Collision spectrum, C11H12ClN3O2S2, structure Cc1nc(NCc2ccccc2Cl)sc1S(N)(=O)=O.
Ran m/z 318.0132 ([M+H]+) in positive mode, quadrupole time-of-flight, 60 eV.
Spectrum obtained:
(125.016, 100) [C5H5N2S+]|(99.001, 15)|(89.040, 23) [C7H5+]
Ion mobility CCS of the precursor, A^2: 168.0
